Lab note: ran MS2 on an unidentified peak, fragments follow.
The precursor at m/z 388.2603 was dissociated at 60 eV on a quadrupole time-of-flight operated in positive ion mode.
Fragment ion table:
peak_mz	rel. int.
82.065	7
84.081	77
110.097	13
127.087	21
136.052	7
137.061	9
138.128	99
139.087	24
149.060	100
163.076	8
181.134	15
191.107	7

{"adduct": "[M+H]+", "neutral_mass": "387.2522", "precursor_ion": "C22H34N3O3+", "fragments": "149.060 C9H9O2+; 138.128 C9H16N+; 84.081 C5H10N+", "diagnostic_ions": "84.081 = tetrahydropyridinium (piperidine type)", "formula": "C22H33N3O3", "rdbe": "8", "groups": "tertiary amine; urea; benzene ring; piperidine", "smiles": "CC(C)(CNC(=O)NC1CCN(CC2CC2)CC1)c1ccc2c(c1)OCCO2"}
